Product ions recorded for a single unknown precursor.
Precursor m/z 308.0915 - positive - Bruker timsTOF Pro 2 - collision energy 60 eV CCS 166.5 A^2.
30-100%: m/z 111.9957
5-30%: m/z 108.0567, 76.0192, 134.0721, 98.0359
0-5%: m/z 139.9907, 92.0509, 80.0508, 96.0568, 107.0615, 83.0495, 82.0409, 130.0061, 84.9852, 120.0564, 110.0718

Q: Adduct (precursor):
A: [M+H]+
Q: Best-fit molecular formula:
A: C13H14ClN5O2
Q: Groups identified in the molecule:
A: amide, pyridine, aryl chloride
Q: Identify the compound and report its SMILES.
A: O=C(NCC1CCC(c2ncn[nH]2)O1)c1ncccc1Cl
